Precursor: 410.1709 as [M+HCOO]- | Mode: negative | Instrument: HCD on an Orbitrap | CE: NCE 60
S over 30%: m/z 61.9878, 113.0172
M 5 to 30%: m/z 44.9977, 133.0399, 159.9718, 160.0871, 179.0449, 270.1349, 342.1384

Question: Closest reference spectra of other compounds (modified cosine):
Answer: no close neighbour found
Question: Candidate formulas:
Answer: C16H32ClN3S2 (+0.2 ppm), C15H24N7O2P (-0.6 ppm), C21H23N3O3 (-3.4 ppm); 28 CHNOPSFCl formulas within 5 ppm
Question: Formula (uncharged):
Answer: C21H23N3O3
Question: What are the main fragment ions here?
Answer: 160.0871 C9H10N3-, 133.0399 C7H5N2O-
